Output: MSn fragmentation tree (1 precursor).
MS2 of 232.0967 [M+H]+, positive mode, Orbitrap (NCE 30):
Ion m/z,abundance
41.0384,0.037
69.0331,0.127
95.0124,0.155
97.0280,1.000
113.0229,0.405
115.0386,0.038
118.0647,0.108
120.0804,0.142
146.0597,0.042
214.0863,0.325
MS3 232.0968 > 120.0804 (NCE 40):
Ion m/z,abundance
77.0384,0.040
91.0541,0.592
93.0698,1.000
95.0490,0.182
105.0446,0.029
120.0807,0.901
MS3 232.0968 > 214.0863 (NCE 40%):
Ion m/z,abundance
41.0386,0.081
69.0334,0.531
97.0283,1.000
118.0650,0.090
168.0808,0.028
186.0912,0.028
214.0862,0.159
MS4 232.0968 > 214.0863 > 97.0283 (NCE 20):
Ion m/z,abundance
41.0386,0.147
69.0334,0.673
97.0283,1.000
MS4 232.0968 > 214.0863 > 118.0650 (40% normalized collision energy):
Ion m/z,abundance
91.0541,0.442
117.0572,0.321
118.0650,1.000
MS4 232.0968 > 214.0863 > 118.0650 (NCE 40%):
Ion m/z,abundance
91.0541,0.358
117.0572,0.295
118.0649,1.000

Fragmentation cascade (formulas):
C13H14NO3+ -(C5H4O3)-> C8H10N+
C13H14NO3+ -(H2O)-> C13H12NO2+ -(C8H7N)-> C5H5O2+
C13H14NO3+ -(H2O)-> C13H12NO2+ -(C5H4O2)-> C8H8N+
C13H14NO3+ -(H2O)-> C13H12NO2+ -(C5H4O2)-> C8H8N+
Write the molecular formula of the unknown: C13H13NO3. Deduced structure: O=C(O)C1(C(=O)N2Cc3ccccc3C2)CC1.
